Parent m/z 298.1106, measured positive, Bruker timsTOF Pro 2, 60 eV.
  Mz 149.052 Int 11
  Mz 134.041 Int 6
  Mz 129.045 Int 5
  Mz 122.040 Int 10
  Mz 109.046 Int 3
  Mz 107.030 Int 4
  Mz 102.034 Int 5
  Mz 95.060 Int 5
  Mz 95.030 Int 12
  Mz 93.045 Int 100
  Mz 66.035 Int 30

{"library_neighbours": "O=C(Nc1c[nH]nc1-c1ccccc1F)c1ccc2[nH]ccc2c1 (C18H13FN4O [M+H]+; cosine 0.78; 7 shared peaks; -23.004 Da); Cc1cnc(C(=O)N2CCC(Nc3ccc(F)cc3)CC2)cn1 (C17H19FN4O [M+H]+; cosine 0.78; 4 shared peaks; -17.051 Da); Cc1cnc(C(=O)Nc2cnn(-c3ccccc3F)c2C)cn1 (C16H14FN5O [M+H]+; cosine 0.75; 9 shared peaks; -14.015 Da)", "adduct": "[M+H]+", "formula": "C15H12FN5O", "precursor_ion": "C15H13FN5O+", "fragments": "109.046 C7H6F+, 95.060 C5H7N2+, 95.030 C6H4F+, 93.045 C5H5N2+", "rdbe": "12", "smiles": "Cc1cnc(C(=O)Nc2cnn(-c3ccccc3F)c2)cn1", "name": "N-[1-(2-fluorophenyl)-1H-pyrazol-4-yl]-5-methylpyrazine-2-carboxamide"}
